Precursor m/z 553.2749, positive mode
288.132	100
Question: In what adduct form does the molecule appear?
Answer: [2M+Na]+
Question: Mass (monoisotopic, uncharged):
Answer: 265.1426
Question: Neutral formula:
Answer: C13H19N3O3
Question: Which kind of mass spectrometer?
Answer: Bruker timsTOF Pro 2
Question: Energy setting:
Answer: 20 eV
Question: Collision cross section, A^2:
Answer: 249.7
